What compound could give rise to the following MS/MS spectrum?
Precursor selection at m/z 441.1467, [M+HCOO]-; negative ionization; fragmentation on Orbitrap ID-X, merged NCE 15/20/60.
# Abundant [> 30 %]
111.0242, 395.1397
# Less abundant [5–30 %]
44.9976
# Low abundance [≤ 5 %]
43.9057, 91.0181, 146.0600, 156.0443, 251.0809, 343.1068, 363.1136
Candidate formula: C22H21FN2O4
Assigned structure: COC(=O)C1CC(Oc2ccccc2F)CN1C(=O)Cc1c[nH]c2ccccc12
